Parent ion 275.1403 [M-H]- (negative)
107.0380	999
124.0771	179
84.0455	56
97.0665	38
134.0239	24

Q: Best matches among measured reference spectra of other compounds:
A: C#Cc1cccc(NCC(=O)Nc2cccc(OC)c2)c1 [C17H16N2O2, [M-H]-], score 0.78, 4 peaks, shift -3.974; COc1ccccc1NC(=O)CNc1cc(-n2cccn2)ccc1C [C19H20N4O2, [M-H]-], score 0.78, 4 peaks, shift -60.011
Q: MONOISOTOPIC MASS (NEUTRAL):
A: 276.1474
Q: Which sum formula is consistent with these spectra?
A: C15H20N2O3
Q: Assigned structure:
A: COc1ccccc1NC(=O)CCCNC(=O)C1CC1
Q: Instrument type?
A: Bruker timsTOF Pro 2
Q: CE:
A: 40 eV
Q: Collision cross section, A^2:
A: 167.0
